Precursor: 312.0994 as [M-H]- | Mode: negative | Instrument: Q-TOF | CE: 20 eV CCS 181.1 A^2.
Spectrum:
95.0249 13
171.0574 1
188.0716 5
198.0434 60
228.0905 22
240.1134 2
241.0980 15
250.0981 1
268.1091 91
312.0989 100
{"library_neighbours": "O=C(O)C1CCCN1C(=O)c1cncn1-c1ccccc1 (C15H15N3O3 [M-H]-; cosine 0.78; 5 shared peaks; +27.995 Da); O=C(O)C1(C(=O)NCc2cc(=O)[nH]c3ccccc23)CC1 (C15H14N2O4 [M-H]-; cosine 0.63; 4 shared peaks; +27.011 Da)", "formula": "C16H15N3O4", "groups": "carboxylic acid; amide; benzene ring; pyrrolidine", "smiles": "O=C(O)C1CCCN1C(=O)c1cccc(Oc2cnccn2)c1"}
